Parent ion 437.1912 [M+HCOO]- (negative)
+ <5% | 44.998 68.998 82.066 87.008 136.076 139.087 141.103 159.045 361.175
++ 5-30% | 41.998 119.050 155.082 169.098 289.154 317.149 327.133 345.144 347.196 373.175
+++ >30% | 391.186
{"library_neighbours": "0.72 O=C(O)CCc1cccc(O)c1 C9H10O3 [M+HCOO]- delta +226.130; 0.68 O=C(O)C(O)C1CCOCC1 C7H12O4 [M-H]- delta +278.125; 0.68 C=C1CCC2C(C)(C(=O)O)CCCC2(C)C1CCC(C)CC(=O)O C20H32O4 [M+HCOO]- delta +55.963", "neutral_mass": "392.1947", "formula": "C20H28N2O6", "fragments": "391.186 C20H27N2O6-, 347.196 C19H27N2O4-, 345.144 C18H21N2O5-, 327.133 C18H19N2O4-, 317.149 C17H21N2O4-, 169.098 C8H13N2O2-, 155.082 C7H11N2O2-, 119.050 C8H7O-", "smiles": "CCOC(=O)C1OC1C(=O)NC(CC(C)C)C(=O)NCCc1ccc(O)cc1", "name": "JPM-OEt", "instrument": "Orbitrap ID-X, MSn scans merged into one pseudo-MS2", "collision_energy": "stepped or merged NCE 15/20/40/60"}
